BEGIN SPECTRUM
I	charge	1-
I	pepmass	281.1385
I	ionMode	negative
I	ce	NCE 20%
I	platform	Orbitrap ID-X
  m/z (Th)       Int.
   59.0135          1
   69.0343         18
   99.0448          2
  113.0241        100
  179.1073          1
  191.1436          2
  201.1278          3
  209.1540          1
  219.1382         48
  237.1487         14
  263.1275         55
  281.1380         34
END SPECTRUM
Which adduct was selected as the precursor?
[M-H]-
Determine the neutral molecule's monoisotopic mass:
282.1467
Proposed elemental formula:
C15H22O5
Which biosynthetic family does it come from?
Terpenoids; Sesquiterpenoids
Structure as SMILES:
CC1(C)CC2C(O)C3=C(CC(C)(O)C2C1)C(=O)OC3O
Known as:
Lactarolide a
Family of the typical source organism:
Russulaceae
